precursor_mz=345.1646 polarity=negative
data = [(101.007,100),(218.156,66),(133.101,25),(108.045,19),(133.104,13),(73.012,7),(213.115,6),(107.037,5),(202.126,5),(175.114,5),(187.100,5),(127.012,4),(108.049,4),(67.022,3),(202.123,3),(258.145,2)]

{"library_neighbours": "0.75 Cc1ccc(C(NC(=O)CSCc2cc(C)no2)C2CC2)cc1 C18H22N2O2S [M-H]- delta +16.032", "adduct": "[M-H]-", "neutral_mass": "346.1715", "formula": "C19H26N2O2S", "fragments": "218.156 C14H20NO-, 202.123 C13H16NO-, 187.100 C12H13NO-, 175.114 C12H15O-, 133.101 C10H13-, 101.007 C4H5OS-, 73.012 C3H5S-", "rdbe": "8", "smiles": "Cc1cc(CSCC(=O)NC(C)c2ccc(CC(C)C)cc2)on1", "instrument": "Bruker timsTOF Pro 2", "collision_energy": "40 eV", "ccs": "191.9"}
